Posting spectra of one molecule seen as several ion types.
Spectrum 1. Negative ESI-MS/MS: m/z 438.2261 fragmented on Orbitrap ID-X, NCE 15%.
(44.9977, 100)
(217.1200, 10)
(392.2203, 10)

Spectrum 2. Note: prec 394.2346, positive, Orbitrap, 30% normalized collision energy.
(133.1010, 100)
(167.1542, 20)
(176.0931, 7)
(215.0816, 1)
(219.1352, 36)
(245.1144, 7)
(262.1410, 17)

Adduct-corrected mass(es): 393.2279 from 438.2261 as [M+HCOO]-, 393.2273 from 394.2346 as [M+H]+.
formula	C21H27N7O
fragments	from the [M+H]+ precursor, 262.1410 C11H16N7O+, 245.1144 C11H13N6O+, 219.1352 C10H15N6+, 176.0931 C8H10N5+, 133.1010 C10H13+
smiles	Cc1cc(C)cc(C(C)NC(=O)N2CCN(c3ncnc4c3cnn4C)CC2)c1
name	N-[1-(3,5-dimethylphenyl)ethyl]-4-{1-methyl-1H-pyrazolo[3,4-d]pyrimidin-4-yl}piperazine-1-carboxamide
